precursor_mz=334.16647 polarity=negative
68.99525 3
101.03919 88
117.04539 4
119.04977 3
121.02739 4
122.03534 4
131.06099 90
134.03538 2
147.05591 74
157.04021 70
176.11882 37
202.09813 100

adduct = [M-H]-
neutral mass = 335.1746
formula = C19H21N5O
rdbe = 12
groups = amide; benzene ring; pyrazole
smiles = O=C(Cc1[nH]nc2ccccc12)Nc1cc(C2CC3CCC2C3)[nH]n1
instrument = Orbitrap ID-X
collision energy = NCE 60%
